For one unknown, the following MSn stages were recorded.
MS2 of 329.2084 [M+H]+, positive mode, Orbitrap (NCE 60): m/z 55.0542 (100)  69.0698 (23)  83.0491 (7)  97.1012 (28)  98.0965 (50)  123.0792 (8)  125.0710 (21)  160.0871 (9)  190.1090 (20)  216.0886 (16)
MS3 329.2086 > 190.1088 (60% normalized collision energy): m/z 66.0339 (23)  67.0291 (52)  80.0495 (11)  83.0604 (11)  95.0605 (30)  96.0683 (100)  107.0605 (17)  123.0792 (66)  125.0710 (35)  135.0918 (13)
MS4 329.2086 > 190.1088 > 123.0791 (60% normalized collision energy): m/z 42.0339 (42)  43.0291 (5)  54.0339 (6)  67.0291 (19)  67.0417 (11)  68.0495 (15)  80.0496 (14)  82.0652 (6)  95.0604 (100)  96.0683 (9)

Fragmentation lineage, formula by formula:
C17H25N6O+ -(C8H13NO)-> C9H12N5+
{"formula": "C17H24N6O", "smiles": "Cc1cc(C)nc(-n2nccc2NC(=O)N2CC(C)CC2(C)C)n1"}
